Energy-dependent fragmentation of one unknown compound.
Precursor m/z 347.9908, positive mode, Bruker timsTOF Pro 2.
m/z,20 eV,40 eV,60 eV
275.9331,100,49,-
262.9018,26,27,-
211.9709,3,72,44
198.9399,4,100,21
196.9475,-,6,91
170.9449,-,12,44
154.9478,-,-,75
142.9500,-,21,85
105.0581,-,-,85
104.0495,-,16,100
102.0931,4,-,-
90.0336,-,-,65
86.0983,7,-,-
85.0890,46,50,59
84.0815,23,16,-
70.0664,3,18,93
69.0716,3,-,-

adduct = [M+H]+
fragments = 275.9331 C8H7BrNO3S+, 262.9018 C7H4BrO4S+, 198.9399 C7H4BrO2+, 170.9449 C6H4BrO+, 154.9478 C6H4Br+, 85.0890 C5H11N+, 84.0815 C5H10N+, 70.0664 C4H8N+
formula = C12H14BrNO4S
smiles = C=C(C)CN(C)S(=O)(=O)c1cc(Br)ccc1C(=O)O
name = 4-bromo-2-[methyl(2-methylprop-2-en-1-yl)sulfamoyl]benzoic acid
